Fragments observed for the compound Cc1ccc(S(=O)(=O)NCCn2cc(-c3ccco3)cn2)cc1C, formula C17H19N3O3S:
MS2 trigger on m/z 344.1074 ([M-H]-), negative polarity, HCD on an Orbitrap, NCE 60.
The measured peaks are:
Large (above 30% of base peak): 133.0400
Medium (5-30%): 95.0496	132.0321
Small (below 5%): 77.0390	90.0343	105.0452
